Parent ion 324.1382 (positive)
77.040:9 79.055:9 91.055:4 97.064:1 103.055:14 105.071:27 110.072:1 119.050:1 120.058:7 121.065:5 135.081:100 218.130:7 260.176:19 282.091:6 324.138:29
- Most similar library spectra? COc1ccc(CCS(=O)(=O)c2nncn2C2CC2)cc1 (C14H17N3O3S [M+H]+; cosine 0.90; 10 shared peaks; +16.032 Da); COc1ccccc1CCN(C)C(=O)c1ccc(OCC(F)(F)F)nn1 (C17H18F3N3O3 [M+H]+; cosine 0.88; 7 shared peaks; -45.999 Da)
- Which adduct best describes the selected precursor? [M+H]+
- Formula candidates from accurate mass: C23H17NO (-0.3 ppm), C15H21N3O3S (+1.7 ppm), C12H19F6NO2 (-3.3 ppm), C16H22NO4P (+7.1 ppm); 41 CHNOPSFCl formulas within 10 ppm
- Formula: C15H21N3O3S
- Product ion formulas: 135.081 C9H11O+, 105.071 C8H9+, 103.055 C8H7+, 79.055 C6H7+, 77.040 C6H5+
- Diagnostic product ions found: 121.065 = methoxybenzyl; 91.055 = benzyl/tropylium; 77.040 = phenyl
- Output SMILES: CCCn1c(C)nnc1S(=O)(=O)CCc1ccc(OC)cc1
- Instrument: Bruker timsTOF Pro 2
- Collision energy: stepped 20/40/60 eV
- CCS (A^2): 166.8
